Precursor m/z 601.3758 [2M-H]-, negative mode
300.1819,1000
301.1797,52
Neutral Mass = 301.1903
Formula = C16H23N5O
Fragments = 300.1819 C16H22N5O-
Instrument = Bruker timsTOF Pro 2
Collision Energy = 20 eV
Ccs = 255.2
